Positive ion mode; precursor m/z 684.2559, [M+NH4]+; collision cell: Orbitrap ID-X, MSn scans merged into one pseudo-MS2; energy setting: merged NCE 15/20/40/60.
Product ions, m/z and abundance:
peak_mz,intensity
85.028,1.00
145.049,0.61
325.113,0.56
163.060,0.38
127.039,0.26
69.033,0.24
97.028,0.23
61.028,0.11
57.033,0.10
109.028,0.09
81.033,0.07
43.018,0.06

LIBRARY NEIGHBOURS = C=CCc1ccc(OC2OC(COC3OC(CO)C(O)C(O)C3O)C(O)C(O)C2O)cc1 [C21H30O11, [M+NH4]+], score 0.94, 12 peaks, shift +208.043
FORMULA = C24H42O21
RDBE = 4
NP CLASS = Carbohydrates > Saccharides
NAME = Isomaltotetraose
SMILES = OCC1OC(OCC2OC(OCC3OC(OCC4OC(O)C(O)C(O)C4O)C(O)C(O)C3O)C(O)C(O)C2O)C(O)C(O)C1O
REPORTED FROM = Lentinula edodes
